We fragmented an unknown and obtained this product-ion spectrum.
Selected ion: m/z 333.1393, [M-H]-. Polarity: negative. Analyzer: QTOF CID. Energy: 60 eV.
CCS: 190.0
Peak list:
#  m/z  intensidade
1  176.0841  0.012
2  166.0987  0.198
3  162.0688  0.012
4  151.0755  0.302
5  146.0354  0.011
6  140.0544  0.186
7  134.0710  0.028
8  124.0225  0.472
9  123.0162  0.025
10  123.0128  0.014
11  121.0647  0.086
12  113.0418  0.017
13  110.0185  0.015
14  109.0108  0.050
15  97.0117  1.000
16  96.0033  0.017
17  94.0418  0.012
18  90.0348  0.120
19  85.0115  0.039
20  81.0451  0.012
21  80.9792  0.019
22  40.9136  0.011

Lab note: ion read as [M-H]-, so M = 333.1393 + 1.0073 = 334.1466 Da.
Of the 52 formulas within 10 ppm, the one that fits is C16H22N4O2S (+0.7 ppm, RDBE 8).
Fragment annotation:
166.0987 C8H12N3O-, loss of C8H9NOS
140.0544 C7H10NS-, loss of C9H11N3O2
124.0225 C6H6NS-, loss of C10H15N3O2
109.0108 C6H5S-, loss of C10H16N4O2
97.0117 C5H5S-, loss of C11H16N4O2
90.0348 C6H4N-, loss of C10H17N3O2S
85.0115 C4H5S-, loss of C12H16N4O2
Possible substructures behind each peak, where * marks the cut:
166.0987 *Nc1cc(C2CCCO2)nn1C
140.0544 *N(C)Cc1ccc(C)s1
109.0108 *Cc1ccc(C)s1
97.0117 *c1ccc(C)s1
Identified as Cc1ccc(CN(C)C(=O)Nc2cc(C3CCCO3)nn2C)s1 (molecular formula C16H22N4O2S).
